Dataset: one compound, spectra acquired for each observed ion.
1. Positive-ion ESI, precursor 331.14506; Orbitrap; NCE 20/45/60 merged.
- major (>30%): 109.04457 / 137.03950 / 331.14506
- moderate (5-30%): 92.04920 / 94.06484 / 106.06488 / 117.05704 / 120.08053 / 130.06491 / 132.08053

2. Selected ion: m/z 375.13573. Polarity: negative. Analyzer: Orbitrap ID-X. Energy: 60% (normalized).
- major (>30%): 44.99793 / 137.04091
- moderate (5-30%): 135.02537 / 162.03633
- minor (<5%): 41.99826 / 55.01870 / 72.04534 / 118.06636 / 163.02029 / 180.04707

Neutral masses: 330.1378 from 331.14506 as [M+H]+; 330.1375 from 375.13573 as [M+HCOO]-.
Formula	C18H19FN2O3
Fragments	from the [M+H]+ precursor, 137.03950 C8H6FO+, 132.08053 C9H10N+, 117.05704 C8H7N+, 109.04457 C7H6F+, 94.06484 C6H8N+
Smiles	O=C(NCC(CO)Cc1cccnc1)C1Cc2cc(F)ccc2O1
